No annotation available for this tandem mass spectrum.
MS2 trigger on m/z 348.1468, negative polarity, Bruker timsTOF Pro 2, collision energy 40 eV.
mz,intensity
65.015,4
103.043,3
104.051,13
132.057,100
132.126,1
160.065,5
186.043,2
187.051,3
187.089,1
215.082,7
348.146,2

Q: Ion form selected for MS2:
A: [M-H]-
Q: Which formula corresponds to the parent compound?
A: C19H19N5O2
Q: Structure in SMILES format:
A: CCN1C(=O)CCc2cc(NC(=O)c3cn4nccc4nc3C)ccc21
